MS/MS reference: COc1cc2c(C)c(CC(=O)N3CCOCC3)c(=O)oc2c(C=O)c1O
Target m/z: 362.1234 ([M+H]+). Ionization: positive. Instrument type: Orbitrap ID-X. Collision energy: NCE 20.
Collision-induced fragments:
| m/z | rel. int. |
|---|---|
| 88.0755 | 3 |
| 247.0606 | 100 |
| 275.0559 | 58 |
